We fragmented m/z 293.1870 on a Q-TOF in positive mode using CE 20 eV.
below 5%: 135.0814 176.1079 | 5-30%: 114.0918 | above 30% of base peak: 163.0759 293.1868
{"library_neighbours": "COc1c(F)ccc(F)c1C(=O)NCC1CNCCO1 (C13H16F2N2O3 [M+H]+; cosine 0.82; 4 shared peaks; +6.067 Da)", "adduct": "[M+H]+", "neutral_mass": "292.1787", "formula": "C16H24N2O3", "fragments": "163.0759 C10H11O2+, 114.0918 C6H12NO+", "smiles": "CCOc1cc(C(=O)NCC2CN(C)CCO2)ccc1C"}
